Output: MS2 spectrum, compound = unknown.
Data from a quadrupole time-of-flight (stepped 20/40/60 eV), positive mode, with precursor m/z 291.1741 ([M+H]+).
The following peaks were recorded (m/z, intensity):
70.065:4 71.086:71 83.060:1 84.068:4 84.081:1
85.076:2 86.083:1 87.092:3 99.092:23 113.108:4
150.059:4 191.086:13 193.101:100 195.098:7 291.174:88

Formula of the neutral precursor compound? C13H26N2O3S
Proposed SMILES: N1(CCS(C)(=O)=O)CCN(C(=O)C(C)(C)CC)CC1
Best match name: 1-[4-(2-methanesulfonylethyl)piperazin-1-yl]-2,2-dimethylbutan-1-one
